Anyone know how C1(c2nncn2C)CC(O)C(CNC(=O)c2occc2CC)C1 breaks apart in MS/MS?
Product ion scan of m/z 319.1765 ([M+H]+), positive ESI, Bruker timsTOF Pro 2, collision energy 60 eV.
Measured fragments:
below 5%: 67.056 [C5H7+],97.065 [C6H9O+],110.072 [C5H8N3+],119.061 [C7H7N2+],120.069 [C7H8N2+],150.103 [C8H12N3+]. 5-30%: 77.040 [C6H5+],79.056 [C6H7+],84.057 [C3H6N3+],94.066 [C6H8N+],95.050 [C6H7O+],105.034 [C7H5O+],120.056 [C6H6N3+],134.072 [C7H8N3+],148.087 [C8H10N3+],160.088 [C9H10N3+],162.104 [C9H12N3+]. above 30% of base peak: 123.045 [C7H7O2+],146.072 [C8H8N3+],147.079.
Collision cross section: 174.8
